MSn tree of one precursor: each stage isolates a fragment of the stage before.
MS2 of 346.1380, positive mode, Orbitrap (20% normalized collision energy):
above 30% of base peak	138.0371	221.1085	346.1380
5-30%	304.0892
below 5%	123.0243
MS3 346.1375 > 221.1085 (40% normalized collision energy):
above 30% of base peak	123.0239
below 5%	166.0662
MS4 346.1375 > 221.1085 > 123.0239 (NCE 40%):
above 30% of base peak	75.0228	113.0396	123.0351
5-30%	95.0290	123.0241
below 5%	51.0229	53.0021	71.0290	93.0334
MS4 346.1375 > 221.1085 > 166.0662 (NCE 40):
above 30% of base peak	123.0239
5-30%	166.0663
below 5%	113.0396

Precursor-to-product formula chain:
C18H21FN3OS+ -(C6H7NS)-> C12H14FN2O+ -(C5H10N2)-> C7H4FO+
C18H21FN3OS+ -(C6H7NS)-> C12H14FN2O+ -(C3H5N)-> C9H9FNO+
adduct	[M+H]+
formula	C18H20FN3OS
smiles	O=C(c1ccc(F)cc1)N1CCN(Cc2nc(C3CC3)cs2)CC1
